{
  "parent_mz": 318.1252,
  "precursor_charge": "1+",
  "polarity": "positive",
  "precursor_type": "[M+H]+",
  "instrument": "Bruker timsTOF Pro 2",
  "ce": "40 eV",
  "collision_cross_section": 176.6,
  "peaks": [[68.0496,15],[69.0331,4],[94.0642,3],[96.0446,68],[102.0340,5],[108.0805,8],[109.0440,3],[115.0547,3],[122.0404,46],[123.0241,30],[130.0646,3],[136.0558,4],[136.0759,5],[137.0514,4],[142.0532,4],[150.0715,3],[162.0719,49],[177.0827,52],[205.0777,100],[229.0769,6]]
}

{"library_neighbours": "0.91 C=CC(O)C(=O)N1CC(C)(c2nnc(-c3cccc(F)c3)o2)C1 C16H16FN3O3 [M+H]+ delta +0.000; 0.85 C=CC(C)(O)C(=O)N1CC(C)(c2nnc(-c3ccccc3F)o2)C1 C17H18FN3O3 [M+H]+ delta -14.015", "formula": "C16H16FN3O3", "fragments": "205.0777 C11H10FN2O+, 177.0827 C10H10FN2+, 96.0446 C5H6NO+", "smiles": "C=CC(O)C(=O)N1CC(C)(c2nnc(-c3ccccc3F)o2)C1"}
